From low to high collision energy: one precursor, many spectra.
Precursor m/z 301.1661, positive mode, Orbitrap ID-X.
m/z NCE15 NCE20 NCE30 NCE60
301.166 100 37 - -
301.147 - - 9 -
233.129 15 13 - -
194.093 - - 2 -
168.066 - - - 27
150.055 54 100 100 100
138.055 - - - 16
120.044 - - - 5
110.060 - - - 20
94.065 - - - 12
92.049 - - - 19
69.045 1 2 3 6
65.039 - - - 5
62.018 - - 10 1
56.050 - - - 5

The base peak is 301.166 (C16H21N4O2+) when the collision energy is low and 150.055 (C8H8NO2+) when it is high.
Question: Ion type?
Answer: [M+H]+
Question: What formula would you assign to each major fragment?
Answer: 233.129 C13H17N2O2+; 150.055 C8H8NO2+; 138.055 C7H8NO2+; 110.060 C6H8NO+; 94.065 C6H8N+; 92.049 C6H6N+
Question: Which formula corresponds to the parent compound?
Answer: C16H20N4O2
Question: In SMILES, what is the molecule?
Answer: COc1nc(C)ccc1C(=O)N1CCC(n2ccnc2)CC1
